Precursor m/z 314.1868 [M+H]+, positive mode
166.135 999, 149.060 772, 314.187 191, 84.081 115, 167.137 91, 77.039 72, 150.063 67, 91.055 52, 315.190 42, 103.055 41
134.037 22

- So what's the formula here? C18H23N3O2
- Seeing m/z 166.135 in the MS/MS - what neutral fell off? C9H8O2
- Which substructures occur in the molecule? amide, phenol, benzene ring, piperidine, pyrazole
- Suggested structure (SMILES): CCc1ccc(C(=O)N2CCC(c3ccnn3C)CC2)c(O)c1
- Instrument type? Bruker timsTOF Pro 2
- Which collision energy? stepped 20/40/60 eV
- CCS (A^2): 182.8
